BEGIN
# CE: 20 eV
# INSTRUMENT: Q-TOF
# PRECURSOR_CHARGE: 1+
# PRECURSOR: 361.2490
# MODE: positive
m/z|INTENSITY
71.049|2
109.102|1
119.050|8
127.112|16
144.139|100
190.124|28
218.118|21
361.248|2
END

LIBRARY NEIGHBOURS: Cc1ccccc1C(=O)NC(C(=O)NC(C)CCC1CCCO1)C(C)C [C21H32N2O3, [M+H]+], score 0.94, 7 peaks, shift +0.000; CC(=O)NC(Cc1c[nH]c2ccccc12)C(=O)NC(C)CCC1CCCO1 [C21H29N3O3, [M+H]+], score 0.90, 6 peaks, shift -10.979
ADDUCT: [M+H]+
NEUTRAL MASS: 360.2413
FORMULA: C21H32N2O3
SMILES: Cc1ccc(C(=O)NC(C(=O)NC(C)CCC2CCCO2)C(C)C)cc1
NAME: 3-methyl-2-[(4-methylphenyl)formamido]-N-[4-(oxolan-2-yl)butan-2-yl]butanamide
